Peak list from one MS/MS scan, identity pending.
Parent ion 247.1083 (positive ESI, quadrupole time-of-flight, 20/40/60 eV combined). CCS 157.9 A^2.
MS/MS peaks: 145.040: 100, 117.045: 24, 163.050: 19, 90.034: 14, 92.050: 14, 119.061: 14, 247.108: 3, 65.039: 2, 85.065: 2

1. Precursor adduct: [M+H]+
2. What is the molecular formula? C13H14N2O3
3. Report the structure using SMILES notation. O=C(OCC1CCOC1)c1cccc2[nH]ncc12
